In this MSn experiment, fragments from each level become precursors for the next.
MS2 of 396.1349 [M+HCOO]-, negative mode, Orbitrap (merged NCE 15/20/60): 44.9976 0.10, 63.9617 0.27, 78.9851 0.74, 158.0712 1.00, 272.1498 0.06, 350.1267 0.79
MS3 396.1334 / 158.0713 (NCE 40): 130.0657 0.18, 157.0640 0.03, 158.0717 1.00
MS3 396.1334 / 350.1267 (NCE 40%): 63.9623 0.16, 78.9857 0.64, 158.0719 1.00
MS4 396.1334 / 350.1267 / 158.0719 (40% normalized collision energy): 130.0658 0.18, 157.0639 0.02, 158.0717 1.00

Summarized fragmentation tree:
C16H22N5O5S-, minus CH2O2 gives C15H20N5O3S-
1. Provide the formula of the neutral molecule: C15H21N5O3S
2. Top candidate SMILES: Cc1cc(-c2ccncc2)nn1CCNC(=O)CN(C)S(C)(=O)=O
